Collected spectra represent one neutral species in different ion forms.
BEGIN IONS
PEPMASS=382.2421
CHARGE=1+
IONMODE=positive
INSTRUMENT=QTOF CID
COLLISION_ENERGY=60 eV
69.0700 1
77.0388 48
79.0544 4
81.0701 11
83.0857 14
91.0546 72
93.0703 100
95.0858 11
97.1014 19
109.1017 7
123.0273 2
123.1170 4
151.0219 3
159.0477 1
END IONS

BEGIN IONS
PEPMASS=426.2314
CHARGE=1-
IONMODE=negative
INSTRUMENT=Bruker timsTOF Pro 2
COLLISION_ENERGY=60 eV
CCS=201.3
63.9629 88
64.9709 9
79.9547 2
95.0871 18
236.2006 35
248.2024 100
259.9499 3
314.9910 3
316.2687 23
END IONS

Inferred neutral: 381.2348 from 382.2421 as [M+H]+, 381.2332 from 426.2314 as [M+HCOO]-
- Empirical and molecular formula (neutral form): C21H35NO3S
- Note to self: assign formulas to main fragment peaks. from the [M+H]+ precursor, 97.1014 C7H13+, 93.0703 C7H9+, 91.0546 C7H7+, 83.0857 C6H11+, 77.0388 C6H5+
- Which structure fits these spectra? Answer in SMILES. O=C(NCC1(C2CCCCC2)CCCCC1)C1CC12CCS(=O)(=O)CC2
- What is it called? N-({[1,1'-bi(cyclohexane)]-1-yl}methyl)-6,6-dioxo-6lambda6-thiaspiro[2.5]octane-1-carboxamide
